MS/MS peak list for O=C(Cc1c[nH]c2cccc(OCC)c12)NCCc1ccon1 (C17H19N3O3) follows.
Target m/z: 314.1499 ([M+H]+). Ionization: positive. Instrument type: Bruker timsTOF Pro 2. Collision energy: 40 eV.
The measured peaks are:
BEGIN PEAKS
84.0445 0.085 C4H6NO+
113.0714 0.111 C5H9N2O+
129.0702 0.050
130.0658 0.312 C9H8N+
131.0736 0.326 C9H9N+
146.0971 0.798 C10H12N+
159.0687 0.072 C10H9NO+
174.0922 1.000 C11H12NO+
END PEAKS
CCS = 172.7
